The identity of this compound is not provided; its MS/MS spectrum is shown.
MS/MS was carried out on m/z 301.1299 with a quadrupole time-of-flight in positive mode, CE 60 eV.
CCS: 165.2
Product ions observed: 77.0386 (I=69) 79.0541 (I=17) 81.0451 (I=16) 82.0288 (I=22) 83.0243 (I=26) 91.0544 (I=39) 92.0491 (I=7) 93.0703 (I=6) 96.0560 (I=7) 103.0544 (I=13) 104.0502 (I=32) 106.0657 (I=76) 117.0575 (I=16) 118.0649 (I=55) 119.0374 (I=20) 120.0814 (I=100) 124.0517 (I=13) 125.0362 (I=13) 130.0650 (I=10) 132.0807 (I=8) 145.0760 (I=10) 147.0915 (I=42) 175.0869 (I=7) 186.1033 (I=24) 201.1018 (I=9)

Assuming [M+H]+, what neutral mass results? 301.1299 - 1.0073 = 300.1226 Da.
36 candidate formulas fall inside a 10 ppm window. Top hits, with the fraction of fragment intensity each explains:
C15H16N4O3 +1.3 ppm, 100%
C13H21N2O4P -4.2 ppm, 99%
C9H17N8O2P +4.7 ppm, 100%
C13H15F3N4O +9.4 ppm, 98%
Candidate C15H16N4O3 preferred (+1.3 ppm, RDBE 10); candidates such as C9H17N8O2P achieve the same coverage only with more heteroatom kinds.
Given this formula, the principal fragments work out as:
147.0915 C9H11N2+, loss of C6H6N2O3
120.0814 C8H10N+, loss of C7H7N3O3
118.0649 C8H8N+, loss of C7H9N3O3
106.0657 C7H8N+, loss of C8H9N3O3
77.0386 C6H5+, loss of C9H12N4O3; phenyl
Fragment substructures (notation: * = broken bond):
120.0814 *CCN(*)c1ccccc1
118.0649 *CCN(*)c1ccccc1
106.0657 *CN(*)c1ccccc1
77.0386 *c1ccccc1
We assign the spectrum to 4-[2-(5-methyl-1,3,4-oxadiazol-2-yl)acetyl]-1-phenylpiperazin-2-one, formula C15H16N4O3, SMILES Cc1nnc(CC(=O)N2CCN(c3ccccc3)C(=O)C2)o1.
